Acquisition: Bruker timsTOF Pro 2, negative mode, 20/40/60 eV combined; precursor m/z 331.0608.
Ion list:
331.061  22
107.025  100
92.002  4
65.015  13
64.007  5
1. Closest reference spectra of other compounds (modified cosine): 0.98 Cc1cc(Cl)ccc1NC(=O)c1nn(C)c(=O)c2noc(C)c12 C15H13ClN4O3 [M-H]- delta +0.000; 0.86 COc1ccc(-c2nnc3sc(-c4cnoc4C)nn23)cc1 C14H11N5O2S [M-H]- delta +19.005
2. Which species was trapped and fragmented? [M-H]-
3. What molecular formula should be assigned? C15H13ClN4O3
4. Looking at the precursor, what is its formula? C15H12ClN4O3-
5. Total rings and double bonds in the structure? 11
6. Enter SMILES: Cc1c(Cl)cccc1NC(=O)c1nn(C)c(=O)c2noc(C)c12
